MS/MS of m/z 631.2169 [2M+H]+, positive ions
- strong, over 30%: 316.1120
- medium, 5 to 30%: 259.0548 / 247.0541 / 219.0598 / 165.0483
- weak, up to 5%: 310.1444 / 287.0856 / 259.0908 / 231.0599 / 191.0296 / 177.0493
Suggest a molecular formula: C16H17N3O2S. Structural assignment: Cn1c(=NC(=O)C2CC(=O)N(C3CC3)C2)sc2ccccc21. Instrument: Bruker timsTOF Pro 2. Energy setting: stepped 20/40/60 eV. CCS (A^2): 236.2.
